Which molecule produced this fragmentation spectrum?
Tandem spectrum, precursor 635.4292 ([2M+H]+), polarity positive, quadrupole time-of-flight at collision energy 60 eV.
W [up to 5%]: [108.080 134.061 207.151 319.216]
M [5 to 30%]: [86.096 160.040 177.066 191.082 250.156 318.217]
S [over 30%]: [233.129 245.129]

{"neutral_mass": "317.2103", "precursor_ion": "C36H55N6O4+", "formula": "C18H27N3O2", "rdbe": "7", "groups": "amide; urea; benzene ring", "smiles": "Cc1ccc(NC(=O)NC2CCCC2)cc1C(=O)N(C)C(C)C", "name": "5-[(cyclopentylcarbamoyl)amino]-N,2-dimethyl-N-(propan-2-yl)benzamide"}
